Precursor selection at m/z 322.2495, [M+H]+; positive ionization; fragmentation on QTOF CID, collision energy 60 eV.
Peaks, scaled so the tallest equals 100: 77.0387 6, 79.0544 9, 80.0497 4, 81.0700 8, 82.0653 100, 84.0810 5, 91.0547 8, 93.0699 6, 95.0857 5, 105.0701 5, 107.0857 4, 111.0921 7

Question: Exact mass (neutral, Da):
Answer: 321.2416
Question: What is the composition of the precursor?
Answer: C18H32N3O2+
Question: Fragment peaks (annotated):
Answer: 111.0921 C6H11N2+; 91.0547 C7H7+; 82.0653 C5H8N+; 81.0700 C6H9+; 79.0544 C6H7+
Question: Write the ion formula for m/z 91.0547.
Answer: C7H7+
Question: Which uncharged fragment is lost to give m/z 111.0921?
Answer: C12H21NO2
Question: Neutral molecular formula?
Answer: C18H31N3O2
Question: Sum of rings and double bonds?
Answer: 5
Question: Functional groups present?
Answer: amide, alcohol, tertiary amine, nitrile, pyrrolidine
Question: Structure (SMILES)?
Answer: CCN(CCC#N)C(=O)CN1CCCC1C1CCCCC1(C)O
